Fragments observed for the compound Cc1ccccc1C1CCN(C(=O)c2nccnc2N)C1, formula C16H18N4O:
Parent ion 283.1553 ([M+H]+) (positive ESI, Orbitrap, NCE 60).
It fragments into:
mz_values = { 67.0287, 69.0443, 91.0538, 94.0396, 96.0552, 105.0694, 112.0501, 115.0538, 117.0695, 128.0616, 129.0695, 130.0773, 143.0851, 145.1008, 160.1117, 172.0866 };
intensity_values = { 39, 11, 9, 100, 48, 25, 62, 5, 10, 5, 5, 14, 4, 10, 3, 5 };
label = ["", "", "C7H7+", "C4H4N3+", "C4H6N3+", "C8H9+", "", "C9H7+", "C9H9+", "C10H8+", "C10H9+", "C10H10+", "C11H11+", "C11H13+", "C11H14N+", ""]
